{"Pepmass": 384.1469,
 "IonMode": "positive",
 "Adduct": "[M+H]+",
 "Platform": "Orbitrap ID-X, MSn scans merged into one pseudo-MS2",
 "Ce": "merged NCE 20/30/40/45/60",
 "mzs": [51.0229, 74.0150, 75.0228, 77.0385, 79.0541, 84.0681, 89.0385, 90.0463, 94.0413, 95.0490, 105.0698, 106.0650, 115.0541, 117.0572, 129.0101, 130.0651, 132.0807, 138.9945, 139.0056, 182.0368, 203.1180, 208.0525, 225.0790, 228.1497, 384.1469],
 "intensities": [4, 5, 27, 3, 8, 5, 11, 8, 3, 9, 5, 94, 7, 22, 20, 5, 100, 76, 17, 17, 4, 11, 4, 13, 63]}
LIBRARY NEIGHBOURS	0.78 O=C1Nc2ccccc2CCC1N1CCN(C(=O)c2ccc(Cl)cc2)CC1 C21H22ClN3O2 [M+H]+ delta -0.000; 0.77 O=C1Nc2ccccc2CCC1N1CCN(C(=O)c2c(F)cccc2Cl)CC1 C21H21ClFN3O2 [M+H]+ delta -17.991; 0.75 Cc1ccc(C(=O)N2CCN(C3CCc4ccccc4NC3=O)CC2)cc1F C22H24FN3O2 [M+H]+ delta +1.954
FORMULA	C21H22ClN3O2
SMILES	O=C1Nc2ccccc2CCC1N1CCN(C(=O)c2cccc(Cl)c2)CC1
NAME	3-[4-(3-chlorobenzoyl)piperazin-1-yl]-2,3,4,5-tetrahydro-1H-1-benzazepin-2-one
